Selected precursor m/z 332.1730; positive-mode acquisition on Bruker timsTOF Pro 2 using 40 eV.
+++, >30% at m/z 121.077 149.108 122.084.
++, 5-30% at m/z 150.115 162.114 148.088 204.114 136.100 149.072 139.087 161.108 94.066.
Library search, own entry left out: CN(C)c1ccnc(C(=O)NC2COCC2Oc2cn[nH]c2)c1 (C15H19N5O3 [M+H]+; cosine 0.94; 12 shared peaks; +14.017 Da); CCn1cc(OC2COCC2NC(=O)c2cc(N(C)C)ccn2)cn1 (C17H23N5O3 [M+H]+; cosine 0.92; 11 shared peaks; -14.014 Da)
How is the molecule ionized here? [M+H]+
Empirical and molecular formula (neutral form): C16H21N5O3
Formula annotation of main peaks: 204.114 C11H14N3O+; 149.108 C9H13N2+; 148.088 C8H10N3+; 136.100 C8H12N2+; 121.077 C7H9N2+
Structure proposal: CN(C)c1ccnc(C(=O)NC2COCC2Oc2cnn(C)c2)c1
